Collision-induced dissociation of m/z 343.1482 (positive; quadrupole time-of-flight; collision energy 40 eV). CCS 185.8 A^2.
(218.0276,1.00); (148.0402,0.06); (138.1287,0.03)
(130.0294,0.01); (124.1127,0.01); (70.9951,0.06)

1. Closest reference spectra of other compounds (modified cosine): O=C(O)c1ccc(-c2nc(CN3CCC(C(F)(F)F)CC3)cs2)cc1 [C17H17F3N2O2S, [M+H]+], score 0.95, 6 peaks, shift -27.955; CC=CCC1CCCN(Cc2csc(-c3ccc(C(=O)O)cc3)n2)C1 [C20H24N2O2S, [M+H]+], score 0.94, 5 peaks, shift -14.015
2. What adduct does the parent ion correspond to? [M+H]+
3. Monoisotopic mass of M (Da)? 342.1402
4. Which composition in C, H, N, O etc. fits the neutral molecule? C19H22N2O2S
5. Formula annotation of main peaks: 218.0276 C11H8NO2S+
6. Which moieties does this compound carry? carboxylic acid, tertiary amine, benzene ring, thiazole
7. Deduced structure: O=C(O)c1ccc(-c2nc(CN3CCCC4(CC3)CC4)cs2)cc1
